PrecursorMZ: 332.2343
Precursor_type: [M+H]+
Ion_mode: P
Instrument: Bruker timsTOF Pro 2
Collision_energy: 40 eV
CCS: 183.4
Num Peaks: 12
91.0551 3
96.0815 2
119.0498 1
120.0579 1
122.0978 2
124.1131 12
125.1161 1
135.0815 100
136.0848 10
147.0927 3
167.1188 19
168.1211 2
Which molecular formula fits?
C19H29N3O2
What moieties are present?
methoxy, tertiary amine, urea, benzene ring, piperidine
Compound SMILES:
C1CN(C2CC2)CCC1NC(=O)N(C)Cc1ccc(OC)c(C)c1
